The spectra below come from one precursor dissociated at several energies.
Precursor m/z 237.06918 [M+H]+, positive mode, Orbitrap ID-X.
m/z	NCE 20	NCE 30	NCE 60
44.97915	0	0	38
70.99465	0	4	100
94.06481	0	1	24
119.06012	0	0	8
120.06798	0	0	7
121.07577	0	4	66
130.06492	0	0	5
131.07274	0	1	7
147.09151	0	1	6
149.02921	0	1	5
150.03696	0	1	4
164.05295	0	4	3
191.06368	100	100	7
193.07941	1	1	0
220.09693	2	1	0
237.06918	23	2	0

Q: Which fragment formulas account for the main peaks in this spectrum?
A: 191.06368 C10H11N2S+; 94.06481 C6H8N+
Q: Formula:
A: C11H12N2O2S
Q: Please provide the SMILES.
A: Cc1ccc(C)n1-c1nc(CC(=O)O)cs1
